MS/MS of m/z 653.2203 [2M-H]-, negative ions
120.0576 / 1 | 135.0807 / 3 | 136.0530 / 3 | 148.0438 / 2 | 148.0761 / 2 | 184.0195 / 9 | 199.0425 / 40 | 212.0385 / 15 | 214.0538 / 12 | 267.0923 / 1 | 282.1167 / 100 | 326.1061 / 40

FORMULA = C15H21NO5S
SMILES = COc1cc(C)c(S(=O)(=O)N2CCC(C(=O)O)CC2)cc1C
INSTRUMENT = Bruker timsTOF Pro 2
COLLISION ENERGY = 60 eV
CCS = 237.2
